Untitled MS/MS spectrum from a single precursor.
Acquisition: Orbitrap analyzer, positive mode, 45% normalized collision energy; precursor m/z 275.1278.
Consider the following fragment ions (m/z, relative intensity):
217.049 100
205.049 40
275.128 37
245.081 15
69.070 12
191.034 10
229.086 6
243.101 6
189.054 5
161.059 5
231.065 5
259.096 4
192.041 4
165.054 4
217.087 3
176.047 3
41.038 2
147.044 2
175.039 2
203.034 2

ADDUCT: [M+H]+
NEUTRAL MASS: 274.1205
PRECURSOR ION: C16H19O4+
DIAGNOSTIC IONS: 69.070 = prenyl cation
FORMULA: C16H18O4
CLASS: Phenylpropanoids and polyketides > Coumarins and derivatives
GROUPS: methoxy, benzene ring, prenyl
NAME: Toddaculin
SMILES: COc1cc2oc(=O)ccc2c(OC)c1CC=C(C)C
